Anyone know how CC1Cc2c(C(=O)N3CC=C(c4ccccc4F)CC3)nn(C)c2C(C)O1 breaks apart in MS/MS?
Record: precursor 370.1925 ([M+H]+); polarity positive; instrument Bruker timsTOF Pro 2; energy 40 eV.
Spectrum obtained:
ions = {146.053: (11, "C10H7F+"), 149.072: 17, 161.077: (7, "C11H10F+"), 193.098: (100, "C10H13N2O2+")}
CCS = 192.9
